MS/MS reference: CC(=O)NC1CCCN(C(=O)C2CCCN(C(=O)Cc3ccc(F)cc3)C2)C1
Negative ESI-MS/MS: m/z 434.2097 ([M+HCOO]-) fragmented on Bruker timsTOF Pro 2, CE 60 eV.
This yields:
141.103 = 100%
139.088 = 8%
109.045 = 4%
135.026 = 4%
Ion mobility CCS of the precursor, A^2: 201.6
